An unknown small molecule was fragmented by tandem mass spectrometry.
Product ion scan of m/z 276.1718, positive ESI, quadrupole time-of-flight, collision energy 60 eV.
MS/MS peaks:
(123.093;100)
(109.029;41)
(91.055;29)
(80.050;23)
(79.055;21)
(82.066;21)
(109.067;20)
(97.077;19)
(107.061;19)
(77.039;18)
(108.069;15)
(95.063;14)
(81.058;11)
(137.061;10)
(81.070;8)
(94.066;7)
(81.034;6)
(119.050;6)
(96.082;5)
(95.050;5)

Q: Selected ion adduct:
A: [M+H]+
Q: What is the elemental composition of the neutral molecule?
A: C15H21N3O2
Q: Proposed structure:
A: Cc1nn(C)cc1C(C)NC(=O)c1occc1C(C)C
